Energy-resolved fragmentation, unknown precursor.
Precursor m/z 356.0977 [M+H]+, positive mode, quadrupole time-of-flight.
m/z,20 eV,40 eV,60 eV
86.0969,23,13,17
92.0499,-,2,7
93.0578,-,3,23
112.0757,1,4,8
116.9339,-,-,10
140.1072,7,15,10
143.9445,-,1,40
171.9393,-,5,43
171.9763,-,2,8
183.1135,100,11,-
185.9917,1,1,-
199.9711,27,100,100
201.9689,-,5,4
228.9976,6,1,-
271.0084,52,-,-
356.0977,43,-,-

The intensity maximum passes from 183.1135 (C9H15N2O2+) at low energy to 199.9711 (C7H7BrNO+) at high energy.
Question: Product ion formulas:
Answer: 271.0084 C10H12BrN2O2+, 199.9711 C7H7BrNO+, 183.1135 C9H15N2O2+, 171.9393 C5H3BrNO+, 143.9445 C4H3BrN+, 140.1072 C8H14NO+, 93.0578 C6H7N+, 86.0969 C5H12N+
Question: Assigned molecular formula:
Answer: C15H22BrN3O2
Question: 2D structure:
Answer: C(CNC(=O)c1cc(Br)cn1CC)C(=O)N1CCCCC1
Question: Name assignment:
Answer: 4-bromo-1-ethyl-N-[3-oxo-3-(piperidin-1-yl)propyl]-1H-pyrrole-2-carboxamide
